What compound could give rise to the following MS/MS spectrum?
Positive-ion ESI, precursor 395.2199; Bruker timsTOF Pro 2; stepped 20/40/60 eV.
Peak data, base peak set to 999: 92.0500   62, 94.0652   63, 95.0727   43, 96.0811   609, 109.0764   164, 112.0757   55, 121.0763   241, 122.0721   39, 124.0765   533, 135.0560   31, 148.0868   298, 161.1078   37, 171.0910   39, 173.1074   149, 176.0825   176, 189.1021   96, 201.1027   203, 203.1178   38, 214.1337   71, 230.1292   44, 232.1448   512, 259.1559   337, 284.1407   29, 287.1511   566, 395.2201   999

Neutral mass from [M+H]+: 395.2199 - 1.0073 = 394.2126 Da.
10 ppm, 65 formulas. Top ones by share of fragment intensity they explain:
C18H27FN6O3 -0.6 ppm, 98%
C19H31N4O3P -1.9 ppm, 97%
C12H28FN10O2P +2.0 ppm, 91%
C21H26N6O2 +2.3 ppm, 97%
Coverage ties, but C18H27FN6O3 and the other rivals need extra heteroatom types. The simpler C21H26N6O2 is right (+2.3 ppm; RDBE 12).
Subformula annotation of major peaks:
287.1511 C15H19N4O2+, loss of C6H8N2
259.1559 C14H19N4O+, loss of C7H8N2O
232.1448 C13H18N3O+, loss of C8H9N3O
124.0765 C7H10NO+, loss of C14H17N5O
96.0811 C6H10N+, loss of C15H17N5O2
Rough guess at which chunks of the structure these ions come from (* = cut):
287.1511 *C(=O)C1CCN(Cc2cc(-c3cnn(C)c3C)no2)CC1
259.1559 *C1CCN(Cc2cc(-c3cnn(C)c3C)no2)CC1
232.1448 *CN1CCC(C(=O)Nc2ccc(C)cn2)CC1
124.0765 *CN1CCC(C(*)=O)CC1
What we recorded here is 1-{[3-(1,5-dimethyl-1H-pyrazol-4-yl)-1,2-oxazol-5-yl]methyl}-N-(5-methylpyridin-2-yl)piperidine-4-carboxamide, with formula C21H26N6O2 and SMILES Cc1ccc(NC(=O)C2CCN(Cc3cc(-c4cnn(C)c4C)no3)CC2)nc1.
Positional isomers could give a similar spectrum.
